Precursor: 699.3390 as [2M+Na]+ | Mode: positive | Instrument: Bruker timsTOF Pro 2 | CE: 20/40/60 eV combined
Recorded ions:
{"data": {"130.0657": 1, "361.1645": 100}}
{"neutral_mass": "338.1743", "formula": "C19H22N4O2", "groups": "amide; benzene ring; indole; pyrrolidine", "smiles": "CCc1nc(C2CCCN2C(=O)CCc2c[nH]c3ccccc23)no1"}
